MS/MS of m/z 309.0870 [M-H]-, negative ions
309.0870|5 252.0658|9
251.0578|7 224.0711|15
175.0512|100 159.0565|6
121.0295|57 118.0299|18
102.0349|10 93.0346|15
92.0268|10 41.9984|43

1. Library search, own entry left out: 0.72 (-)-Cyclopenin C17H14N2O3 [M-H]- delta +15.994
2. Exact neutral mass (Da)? 310.0954
3. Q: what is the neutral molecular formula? C17H14N2O4
4. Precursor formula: C17H13N2O4-
5. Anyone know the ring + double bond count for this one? 12
6. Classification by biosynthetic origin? Alkaloids > Anthranilic acid alkaloids
7. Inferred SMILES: c12ccccc1C(=O)N(C)C1(OC1c1cccc(O)c1)C(=O)N2
8. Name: (-)-Cyclopenol
9. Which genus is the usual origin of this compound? Penicillium
10. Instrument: Orbitrap ID-X, MSn scans merged into one pseudo-MS2
11. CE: stepped or merged NCE 15/20/40/60
